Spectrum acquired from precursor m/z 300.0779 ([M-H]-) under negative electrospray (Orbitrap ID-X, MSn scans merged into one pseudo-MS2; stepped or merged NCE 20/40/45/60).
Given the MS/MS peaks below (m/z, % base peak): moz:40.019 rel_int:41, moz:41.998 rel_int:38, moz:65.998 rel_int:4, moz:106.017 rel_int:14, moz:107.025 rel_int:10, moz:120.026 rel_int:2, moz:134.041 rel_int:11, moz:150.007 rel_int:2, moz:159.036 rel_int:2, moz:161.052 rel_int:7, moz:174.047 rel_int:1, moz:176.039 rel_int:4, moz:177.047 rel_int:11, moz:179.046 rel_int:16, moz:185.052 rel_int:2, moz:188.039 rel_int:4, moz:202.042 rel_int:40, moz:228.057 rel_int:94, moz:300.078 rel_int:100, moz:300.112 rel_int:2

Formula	C15H12FN3O3
Smiles	CCOC(=O)c1cn2cc(-c3ccc(F)cc3)[nH]c(=O)c2n1
Name	ethyl 6-(4-fluorophenyl)-8-oxo-7H,8H-imidazo[1,2-a]pyrazine-2-carboxylate
